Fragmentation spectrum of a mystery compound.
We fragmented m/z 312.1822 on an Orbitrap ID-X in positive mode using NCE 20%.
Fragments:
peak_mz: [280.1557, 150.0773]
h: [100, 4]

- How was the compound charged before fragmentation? [M+H]+
- What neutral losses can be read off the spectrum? CH4O (methanol) to 280.1557
- Formula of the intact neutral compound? C17H21N5O
- Structure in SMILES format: CCC(CNc1ncnc2c1ncn2C)(OC)c1ccccc1
